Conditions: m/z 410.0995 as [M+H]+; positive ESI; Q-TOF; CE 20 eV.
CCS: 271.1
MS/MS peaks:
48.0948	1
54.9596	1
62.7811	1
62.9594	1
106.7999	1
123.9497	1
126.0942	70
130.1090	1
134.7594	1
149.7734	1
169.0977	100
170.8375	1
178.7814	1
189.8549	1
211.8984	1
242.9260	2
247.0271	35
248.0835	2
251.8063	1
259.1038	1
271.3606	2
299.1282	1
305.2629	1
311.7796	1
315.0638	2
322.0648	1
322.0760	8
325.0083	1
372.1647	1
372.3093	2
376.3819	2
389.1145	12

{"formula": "C15H18F3N3O5S", "smiles": "C(N)(=O)NC(=O)C1CCC(NS(=O)(=O)c2cccc(OC(F)(F)F)c2)CC1"}
